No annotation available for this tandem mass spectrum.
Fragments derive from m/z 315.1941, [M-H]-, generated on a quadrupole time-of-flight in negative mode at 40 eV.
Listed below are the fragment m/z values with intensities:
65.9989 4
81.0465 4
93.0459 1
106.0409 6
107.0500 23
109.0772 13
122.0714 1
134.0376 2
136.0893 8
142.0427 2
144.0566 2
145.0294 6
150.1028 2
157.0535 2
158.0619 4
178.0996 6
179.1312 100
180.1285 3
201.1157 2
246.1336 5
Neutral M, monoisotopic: 316.2012
Annotated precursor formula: C16H23N6O-
Assigned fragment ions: 179.1312 C9H15N4-; 178.0996 C9H12N3O-; 136.0893 C7H10N3-; 109.0772 C6H9N2-; 106.0409 C5H4N3-
How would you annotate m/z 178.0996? C9H12N3O-
Which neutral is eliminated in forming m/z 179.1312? C7H8N2O
Which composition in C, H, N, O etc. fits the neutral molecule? C16H24N6O
Equivalents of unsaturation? 8
functional_groups: amide, tertiary amine, piperazine, imidazole, pyrazole
Putative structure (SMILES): c1cnc(C2CN(C(=O)c3cnn(CCC)c3)CCN2CC)[nH]1
Identified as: 1-ethyl-2-(1H-imidazol-2-yl)-4-(1-propyl-1H-pyrazole-4-carbonyl)piperazine
